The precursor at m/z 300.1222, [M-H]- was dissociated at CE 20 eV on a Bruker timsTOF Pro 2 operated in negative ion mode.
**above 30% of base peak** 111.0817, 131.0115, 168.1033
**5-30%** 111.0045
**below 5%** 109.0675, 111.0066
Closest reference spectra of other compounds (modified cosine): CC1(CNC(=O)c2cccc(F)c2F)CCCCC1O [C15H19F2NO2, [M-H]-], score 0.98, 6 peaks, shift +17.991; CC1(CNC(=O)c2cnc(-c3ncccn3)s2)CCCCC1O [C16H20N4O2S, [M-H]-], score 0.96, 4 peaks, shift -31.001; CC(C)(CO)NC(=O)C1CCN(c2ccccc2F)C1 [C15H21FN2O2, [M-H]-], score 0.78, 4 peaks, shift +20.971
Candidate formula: C15H18F3NO2
DBE: 6
Q: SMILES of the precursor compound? Fc1cc(F)cc(F)c1C(=O)NCC1(C)CCCCC1O
